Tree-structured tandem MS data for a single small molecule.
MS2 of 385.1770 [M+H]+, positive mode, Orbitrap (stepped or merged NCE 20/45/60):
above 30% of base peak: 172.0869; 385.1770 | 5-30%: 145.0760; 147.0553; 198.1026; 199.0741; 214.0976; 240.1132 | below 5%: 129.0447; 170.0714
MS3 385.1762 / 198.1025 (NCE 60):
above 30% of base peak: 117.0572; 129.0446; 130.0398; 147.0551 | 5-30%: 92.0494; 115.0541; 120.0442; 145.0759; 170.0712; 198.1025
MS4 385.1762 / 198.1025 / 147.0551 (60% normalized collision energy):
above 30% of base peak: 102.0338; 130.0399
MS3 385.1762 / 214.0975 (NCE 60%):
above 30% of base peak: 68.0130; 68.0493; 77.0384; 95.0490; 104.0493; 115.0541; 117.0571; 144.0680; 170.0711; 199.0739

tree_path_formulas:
C22H21N6O+, minus C10H9N3O gives C12H12N3+
C22H21N6O+, minus C10H9N3 gives C12H12N3O+
1. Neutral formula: C22H20N6O
2. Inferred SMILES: O=c1cc(N2CCN(c3cnc4ccccc4n3)CC2)c(-c2ccccc2)n[nH]1
